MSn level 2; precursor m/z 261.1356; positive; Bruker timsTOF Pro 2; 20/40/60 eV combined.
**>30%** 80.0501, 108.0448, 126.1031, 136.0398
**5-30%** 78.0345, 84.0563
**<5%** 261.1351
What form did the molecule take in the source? [M+H]+. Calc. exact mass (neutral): 260.1273. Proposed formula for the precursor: C13H17N4O2+. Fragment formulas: 136.0398 C7H6NO2+, 126.1031 C6H12N3+, 108.0448 C6H6NO+, 84.0563 C3H6N3+, 80.0501 C5H6N+, 78.0345 C5H4N+. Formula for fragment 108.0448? C6H6NO+. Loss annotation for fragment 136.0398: C6H11N3. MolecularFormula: C13H16N4O2. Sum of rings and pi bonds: 8. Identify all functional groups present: amide, pyridine, pyrazole. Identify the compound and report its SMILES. CC(C)n1nccc1NC(=O)Cn1ccccc1=O.
